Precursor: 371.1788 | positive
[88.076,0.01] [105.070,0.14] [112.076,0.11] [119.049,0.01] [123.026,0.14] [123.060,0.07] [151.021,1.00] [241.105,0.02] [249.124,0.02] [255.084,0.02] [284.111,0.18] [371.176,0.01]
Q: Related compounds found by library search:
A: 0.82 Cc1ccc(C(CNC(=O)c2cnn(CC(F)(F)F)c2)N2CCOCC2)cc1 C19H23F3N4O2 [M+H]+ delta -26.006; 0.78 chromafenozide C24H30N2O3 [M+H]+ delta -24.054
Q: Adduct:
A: [M+H]+
Q: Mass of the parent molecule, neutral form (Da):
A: 370.1715
Q: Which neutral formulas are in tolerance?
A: C21H26N2O2S (+0.1 ppm), C21H23F5 (-1.3 ppm), C12H27ClN6O5 (-4.4 ppm), C19H31O3PS (-4.4 ppm); 38 CHNOPSFCl formulas within 5 ppm
Q: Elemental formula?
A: C21H26N2O2S
Q: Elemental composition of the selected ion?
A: C21H27N2O2S+
Q: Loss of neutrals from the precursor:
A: C4H9NO (morpholine) to 284.111
Q: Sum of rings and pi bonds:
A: 10
Q: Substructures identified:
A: amide; tertiary amine; benzene ring; morpholine; thiophene
Q: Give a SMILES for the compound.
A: Cc1cccc(C(CNC(=O)c2sccc2C2CC2)N2CCOCC2)c1
Q: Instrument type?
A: Orbitrap ID-X
Q: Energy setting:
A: 30% (normalized)
